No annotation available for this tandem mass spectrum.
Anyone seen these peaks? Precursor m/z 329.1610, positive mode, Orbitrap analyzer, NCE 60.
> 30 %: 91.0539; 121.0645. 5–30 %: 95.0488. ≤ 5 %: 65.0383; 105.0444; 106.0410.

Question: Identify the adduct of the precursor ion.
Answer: [M+H]+
Question: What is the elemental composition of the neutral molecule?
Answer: C17H20N4O3
Question: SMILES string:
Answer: COc1cccc(CNC(=O)c2cc(N3CCOCC3)ncn2)c1
